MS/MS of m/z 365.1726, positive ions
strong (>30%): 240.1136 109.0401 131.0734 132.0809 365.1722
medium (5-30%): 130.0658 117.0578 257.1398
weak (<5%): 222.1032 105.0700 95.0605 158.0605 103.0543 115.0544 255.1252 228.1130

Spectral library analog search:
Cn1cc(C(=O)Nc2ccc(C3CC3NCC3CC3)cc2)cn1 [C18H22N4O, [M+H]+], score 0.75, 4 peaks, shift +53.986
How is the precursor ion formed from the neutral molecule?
[M+H]+
Formulas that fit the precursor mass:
C19H20N6O2 (+1.5 ppm), C17H33O2PS2 (-1.7 ppm), C19H25FN2O2S (+8.9 ppm); 75 CHNOPSFCl formulas within 10 ppm
Top-ranked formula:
C19H20N6O2
Number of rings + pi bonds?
13
Annotated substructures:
amide; benzene ring; pyrazole
Write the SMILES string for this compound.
Cc1cc(C(=O)NCc2ccc3c(c2)CN(C(=O)c2cc(C)n[nH]2)C3)[nH]n1
Instrument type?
Bruker timsTOF Pro 2
Energy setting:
20/40/60 eV combined
CCS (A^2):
199.7
